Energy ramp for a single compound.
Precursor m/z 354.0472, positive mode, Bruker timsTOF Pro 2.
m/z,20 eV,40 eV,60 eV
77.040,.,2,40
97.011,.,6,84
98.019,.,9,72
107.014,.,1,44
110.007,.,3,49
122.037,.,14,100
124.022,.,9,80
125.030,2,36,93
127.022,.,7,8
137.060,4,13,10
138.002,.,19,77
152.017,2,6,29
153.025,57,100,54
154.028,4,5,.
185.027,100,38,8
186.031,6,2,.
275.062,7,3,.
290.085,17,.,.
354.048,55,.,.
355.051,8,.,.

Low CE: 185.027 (C8H9O3S+) most intense. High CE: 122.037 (C7H6O2+) most intense.
How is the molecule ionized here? [M+H-CH3OH]+
Which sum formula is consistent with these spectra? C16H19NO6S2
What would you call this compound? methyl 2-(3,5-dimethoxybenzenesulfonamido)-4,5-dimethylthiophene-3-carboxylate
Structure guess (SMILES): COC(=O)c1c(NS(=O)(=O)c2cc(OC)cc(OC)c2)sc(C)c1C
